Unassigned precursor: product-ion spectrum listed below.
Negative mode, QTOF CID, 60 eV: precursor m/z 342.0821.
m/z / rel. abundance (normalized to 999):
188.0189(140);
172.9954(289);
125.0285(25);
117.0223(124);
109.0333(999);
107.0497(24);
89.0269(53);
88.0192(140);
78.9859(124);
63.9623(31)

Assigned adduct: [M-H]-. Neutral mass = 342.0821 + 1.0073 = 343.0894 Da.
80 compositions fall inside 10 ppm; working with C15H18FNO5S (+1.2 ppm; RDBE 7).
The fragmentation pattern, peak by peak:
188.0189 C7H7FNO2S-, loss of C8H10O3
172.9954 C6H4FNO2S-, loss of C9H13O3
117.0223 C7H3NO-, loss of C8H14FO4S
88.0192 C6H2N-, loss of C9H15FO5S
78.9859 CH3O2S-, loss of C14H14FNO3
Annotation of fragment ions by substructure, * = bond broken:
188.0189 *Nc1cc(S(C)(=O)=O)ccc1F
172.9954 *Nc1cc(S(*)(=O)=O)ccc1F
78.9859 *S(C)(=O)=O
Everything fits CS(=O)(=O)c1ccc(F)c(NC(=O)CC2(C(=O)O)CCCC2)c1, a C15H18FNO5S molecule.
